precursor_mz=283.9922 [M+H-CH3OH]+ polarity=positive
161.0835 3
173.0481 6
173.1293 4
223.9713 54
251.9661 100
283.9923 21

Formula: C12H14BrNO4. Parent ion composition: C11H11BrNO3+. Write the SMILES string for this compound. c1(NC(=O)C(C)OC)cc(Br)ccc1C(=O)OC. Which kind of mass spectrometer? Bruker timsTOF Pro 2. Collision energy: 20 eV. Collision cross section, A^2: 160.2.
